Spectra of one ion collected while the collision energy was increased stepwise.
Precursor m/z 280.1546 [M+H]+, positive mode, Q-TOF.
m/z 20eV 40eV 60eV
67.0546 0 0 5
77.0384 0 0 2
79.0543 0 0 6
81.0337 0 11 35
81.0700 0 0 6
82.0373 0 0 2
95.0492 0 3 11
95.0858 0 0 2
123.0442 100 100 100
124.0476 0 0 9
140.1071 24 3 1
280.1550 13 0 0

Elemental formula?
C15H21NO4
Putative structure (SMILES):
c1c(C)oc(C)c1C(=O)N1CCCCC1CCC(=O)O
